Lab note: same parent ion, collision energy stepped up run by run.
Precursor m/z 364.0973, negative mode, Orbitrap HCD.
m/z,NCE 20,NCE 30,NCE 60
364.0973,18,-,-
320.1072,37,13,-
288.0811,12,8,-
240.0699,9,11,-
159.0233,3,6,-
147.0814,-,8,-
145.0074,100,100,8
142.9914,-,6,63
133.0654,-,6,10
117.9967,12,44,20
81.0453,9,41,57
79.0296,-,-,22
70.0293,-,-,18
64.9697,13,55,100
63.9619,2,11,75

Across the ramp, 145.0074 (C4H5N2O2S-) is the base peak at the low end and 64.9697 (HO2S-) at the high end.
Q: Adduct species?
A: [M-H]-
Q: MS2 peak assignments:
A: 320.1072 C15H18N3O3S-, 288.0811 C14H14N3O2S-, 240.0699 C11H14NO3S-, 145.0074 C4H5N2O2S-, 142.9914 C4H3N2O2S-, 133.0654 C9H9O-, 117.9967 C3H4NO2S-, 81.0453 C4H5N2-
Q: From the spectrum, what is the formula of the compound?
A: C16H19N3O5S
Q: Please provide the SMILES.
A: COc1cccc(C2CCCN2S(=O)(=O)c2cnn(CC(=O)O)c2)c1
